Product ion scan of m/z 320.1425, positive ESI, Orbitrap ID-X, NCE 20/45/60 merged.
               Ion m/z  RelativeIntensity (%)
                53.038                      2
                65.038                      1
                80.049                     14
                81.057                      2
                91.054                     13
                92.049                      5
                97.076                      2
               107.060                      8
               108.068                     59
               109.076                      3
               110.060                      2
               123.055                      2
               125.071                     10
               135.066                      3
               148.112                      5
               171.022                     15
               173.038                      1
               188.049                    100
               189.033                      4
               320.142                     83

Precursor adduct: [M+H]+
Which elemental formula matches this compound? C16H21N3O2S
Putative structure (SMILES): Cc1cc(S(=O)(=O)NC(C)CCc2ccccc2)cnc1N
